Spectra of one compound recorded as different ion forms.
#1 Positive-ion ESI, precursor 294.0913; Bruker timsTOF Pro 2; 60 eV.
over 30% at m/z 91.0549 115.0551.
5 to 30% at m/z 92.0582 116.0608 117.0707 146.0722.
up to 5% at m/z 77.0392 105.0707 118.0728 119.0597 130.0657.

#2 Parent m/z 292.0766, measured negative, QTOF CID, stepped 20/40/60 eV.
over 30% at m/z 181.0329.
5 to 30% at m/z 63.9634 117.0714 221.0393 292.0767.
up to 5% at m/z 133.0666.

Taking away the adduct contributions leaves 293.0840 from 294.0913 as [M+H]+; 293.0839 from 292.0766 as [M-H]-.
Q: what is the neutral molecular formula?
C13H15N3O3S
Fragmentation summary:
from the [M+H]+ precursor, 117.0707 C9H9+, 115.0551 C9H7+, 91.0549 C7H7+
Proposed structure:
CCc1nc(NS(=O)(=O)c2ccc3c(c2)CCC3)no1
So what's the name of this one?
N-(5-ethyl-1,2,4-oxadiazol-3-yl)-2,3-dihydro-1H-indene-5-sulfonamide
